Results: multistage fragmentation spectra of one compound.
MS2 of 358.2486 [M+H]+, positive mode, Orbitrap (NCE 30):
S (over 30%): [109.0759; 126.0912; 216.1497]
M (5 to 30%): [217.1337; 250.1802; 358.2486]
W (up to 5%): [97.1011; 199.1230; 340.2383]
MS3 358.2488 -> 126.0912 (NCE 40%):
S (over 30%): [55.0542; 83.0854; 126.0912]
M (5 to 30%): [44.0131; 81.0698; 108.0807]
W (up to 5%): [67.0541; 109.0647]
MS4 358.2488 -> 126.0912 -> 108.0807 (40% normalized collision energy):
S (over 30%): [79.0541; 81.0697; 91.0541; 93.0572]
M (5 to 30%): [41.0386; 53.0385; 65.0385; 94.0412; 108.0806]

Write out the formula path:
C21H32N3O2+ -(C14H20N2O)-> C7H12NO+ -(H2O)-> C7H10N+
Formula	C21H31N3O2
Smiles	O=C(CC1CCCCC1)NC1CCC(C(=O)NCc2ccccn2)CC1
Name	4-(2-cyclohexylacetamido)-N-[(pyridin-2-yl)methyl]cyclohexane-1-carboxamide
